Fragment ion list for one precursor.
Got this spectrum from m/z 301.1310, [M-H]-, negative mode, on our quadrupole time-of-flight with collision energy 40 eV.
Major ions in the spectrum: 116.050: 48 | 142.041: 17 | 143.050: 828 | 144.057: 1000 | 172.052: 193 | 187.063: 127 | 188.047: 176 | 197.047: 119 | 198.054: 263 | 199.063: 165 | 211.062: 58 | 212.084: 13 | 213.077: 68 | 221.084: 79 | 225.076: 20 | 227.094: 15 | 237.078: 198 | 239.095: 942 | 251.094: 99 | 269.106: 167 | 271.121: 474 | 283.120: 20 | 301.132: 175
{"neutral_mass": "302.1379", "formula": "C15H18N4O3", "rdbe": "9", "groups": "amide, alcohol, methoxy, benzene ring, pyrrolidine", "smiles": "COC1CC(CO)N(C(=O)c2cccc(-c3ncn[nH]3)c2)C1"}
